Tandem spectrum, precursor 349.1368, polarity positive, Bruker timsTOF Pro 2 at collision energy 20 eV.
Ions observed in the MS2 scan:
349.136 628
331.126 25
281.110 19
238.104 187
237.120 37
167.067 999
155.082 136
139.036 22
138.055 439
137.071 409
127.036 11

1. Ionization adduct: [M+H]+
2. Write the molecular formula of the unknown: C18H18F2N2O3
3. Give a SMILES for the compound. O=C(NCCNC(=O)C1(c2ccc(F)cc2F)CCC1)c1ccco1
